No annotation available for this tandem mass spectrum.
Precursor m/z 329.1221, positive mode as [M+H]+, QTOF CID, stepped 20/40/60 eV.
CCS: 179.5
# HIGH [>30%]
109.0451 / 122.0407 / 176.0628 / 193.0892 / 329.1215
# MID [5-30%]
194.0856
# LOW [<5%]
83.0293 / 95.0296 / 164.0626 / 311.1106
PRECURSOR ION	C17H15F2N4O+
FRAGMENTS	311.1106 C17H13F2N4+, 109.0451 C7H6F+
FORMULA	C17H14F2N4O
GROUPS	amide, benzene ring, aryl fluoride
SMILES	O=C(Cc1ccc(F)cc1)NCc1nc(-c2ccc(F)cc2)n[nH]1
